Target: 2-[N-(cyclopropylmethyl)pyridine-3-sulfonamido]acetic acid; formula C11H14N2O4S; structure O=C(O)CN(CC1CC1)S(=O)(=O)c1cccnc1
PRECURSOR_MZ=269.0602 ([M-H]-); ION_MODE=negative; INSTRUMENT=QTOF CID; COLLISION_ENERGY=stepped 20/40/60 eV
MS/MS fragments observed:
peak_mz: [78.0351,141.9971,211.0551,269.0600]
intensity: [0.31,1.00,0.11,0.09]
